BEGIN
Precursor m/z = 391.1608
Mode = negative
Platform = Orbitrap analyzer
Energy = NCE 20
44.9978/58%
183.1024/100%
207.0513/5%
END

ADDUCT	[M+HCOO]-
CANDIDATE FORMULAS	C16H26O8 (-0.5 ppm), C19H29Cl2F (-1.3 ppm), C20H24ClFN2 (+4.0 ppm); 28 CHNOPSFCl formulas within 5 ppm
FORMULA	C16H26O8
NAME	[(2S,3R,4S,5S,6R)-3,4,5-trihydroxy-6-(hydroxymethyl)oxan-2-yl] (2E,6E)-8-hydroxy-2,6-dimethylocta-2,6-dienoate
SMILES	CC(=CCO)CCC=C(C)C(=O)OC1OC(CO)C(O)C(O)C1O
REPORTED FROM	Radermachera sinica, Penstemon virens
